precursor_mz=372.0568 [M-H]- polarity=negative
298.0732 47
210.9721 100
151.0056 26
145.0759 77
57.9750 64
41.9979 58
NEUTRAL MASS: 373.0652
CANDIDATE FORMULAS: C18H16ClN3O2S (-2.9 ppm), C11H21ClN3O5PS (+3.4 ppm), C11H15F4N5OS2 (-3.6 ppm), C16H9F2N5O4 (+4.9 ppm); 73 CHNOPSFCl formulas within 5 ppm
FORMULA: C18H16ClN3O2S
FRAGMENTS: 298.0732 C16H13ClN3O-; 210.9721 C8H4ClN2OS-; 151.0056 C7H4ClN2-; 145.0759 C9H9N2-; 57.9750 CNS-; 41.9979 CNO-
DIAGNOSTIC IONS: 41.9979 = cyanate
SMILES: Cc1ccc(C)c(N2C(=O)CSC2=NNC(=O)c2ccccc2Cl)c1
INSTRUMENT: Orbitrap ID-X
COLLISION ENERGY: 30% (normalized)
